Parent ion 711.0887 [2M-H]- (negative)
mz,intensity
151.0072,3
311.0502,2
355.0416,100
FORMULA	C14H13FN2O6S
PRECURSOR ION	C28H25F2N4O12S2-
INSTRUMENT	Bruker timsTOF Pro 2
COLLISION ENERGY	stepped 20/40/60 eV
CCS	230.8
